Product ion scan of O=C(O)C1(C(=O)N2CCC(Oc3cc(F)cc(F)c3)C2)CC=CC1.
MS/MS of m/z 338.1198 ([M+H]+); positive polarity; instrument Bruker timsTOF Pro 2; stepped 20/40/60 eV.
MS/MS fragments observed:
- (338.1196 41)
- (320.1100 81)
- (292.1146 51)
- (226.0678 100)
- (209.0415 11)
- (200.0887 13)
- (198.0363 19)
- (183.0622 23)
- (155.0310 58)
- (143.0309 48)
- (127.0361 81)
- (111.0447 10)
